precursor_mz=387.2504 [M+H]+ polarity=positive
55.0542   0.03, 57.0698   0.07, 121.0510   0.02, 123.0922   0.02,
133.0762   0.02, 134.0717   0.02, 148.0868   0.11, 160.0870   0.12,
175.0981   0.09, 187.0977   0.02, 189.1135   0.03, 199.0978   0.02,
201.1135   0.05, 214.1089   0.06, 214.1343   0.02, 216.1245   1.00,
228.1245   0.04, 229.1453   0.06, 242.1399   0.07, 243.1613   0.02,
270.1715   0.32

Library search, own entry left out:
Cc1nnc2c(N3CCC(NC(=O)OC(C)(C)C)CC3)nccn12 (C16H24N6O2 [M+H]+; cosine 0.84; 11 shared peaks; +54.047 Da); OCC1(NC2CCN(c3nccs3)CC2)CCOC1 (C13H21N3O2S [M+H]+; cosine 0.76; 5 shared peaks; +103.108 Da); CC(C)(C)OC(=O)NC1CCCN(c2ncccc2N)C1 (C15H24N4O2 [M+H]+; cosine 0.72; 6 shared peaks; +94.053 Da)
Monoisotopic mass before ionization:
386.2430
Formulas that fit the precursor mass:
C20H30N6O2 (+0.3 ppm), C12H34N8O4S (+1.9 ppm), C17H31FN6O3 (-2.7 ppm); 20 CHNOPSFCl formulas within 5 ppm
What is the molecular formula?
C20H30N6O2
Indicative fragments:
57.0698 = butyl cation
Substructures:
carbamate; piperidine; pyrazole
Name:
tert-butyl N-{1-[3-(3,4,5-trimethyl-1H-pyrazol-1-yl)pyrazin-2-yl]piperidin-4-yl}carbamate
Deduced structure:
Cc1nn(-c2nccnc2N2CCC(NC(=O)OC(C)(C)C)CC2)c(C)c1C
Instrument:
Orbitrap ID-X
Collision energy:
NCE 60%
